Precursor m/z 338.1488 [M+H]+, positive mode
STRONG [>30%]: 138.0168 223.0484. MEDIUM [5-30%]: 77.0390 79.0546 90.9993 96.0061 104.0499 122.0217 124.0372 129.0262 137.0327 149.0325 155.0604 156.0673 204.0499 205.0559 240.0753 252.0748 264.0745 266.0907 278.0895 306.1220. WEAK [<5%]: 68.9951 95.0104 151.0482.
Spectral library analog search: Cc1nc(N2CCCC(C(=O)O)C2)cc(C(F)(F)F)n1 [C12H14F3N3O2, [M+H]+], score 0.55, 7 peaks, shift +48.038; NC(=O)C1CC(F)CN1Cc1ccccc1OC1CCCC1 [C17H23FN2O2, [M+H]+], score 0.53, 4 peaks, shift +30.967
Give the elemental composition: C17H18F3N3O
Product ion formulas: 266.0907 C13H11F3N3+; 252.0748 C12H9F3N3+; 223.0484 C11H6F3N2+; 204.0499 C8H7F3N2O+; 149.0325 C5H4F3N2+
Output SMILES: C1CC(CO)CN(c2cc(C(F)(F)F)nc(-c3ccccc3)n2)C1
Which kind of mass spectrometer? Bruker timsTOF Pro 2
Collision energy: 60 eV
CCS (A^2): 176.2
